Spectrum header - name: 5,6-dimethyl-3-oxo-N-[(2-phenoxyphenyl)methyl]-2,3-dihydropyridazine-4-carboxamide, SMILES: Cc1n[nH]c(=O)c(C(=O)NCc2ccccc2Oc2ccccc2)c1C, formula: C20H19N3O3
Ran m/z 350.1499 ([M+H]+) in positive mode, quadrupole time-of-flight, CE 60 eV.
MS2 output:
# Ion m/z;relative abundance [%];assignment
77.0389;69;C6H5+
91.0546;3;C7H7+
115.0547;45;
127.0547;31;
128.0619;27;
129.0701;35;
131.0495;3;
139.0549;3;C11H7+
140.0621;3;C11H8+
141.0705;10;C11H9+
151.0516;7;C7H7N2O2+
152.0621;18;C12H8+
153.0701;80;C12H9+
154.0774;49;C12H10+
155.0859;91;C12H11+
164.0621;6;C13H8+
165.0705;100;C13H9+
168.0572;20;
181.0652;28;C13H9O+
183.0802;12;C13H11O+
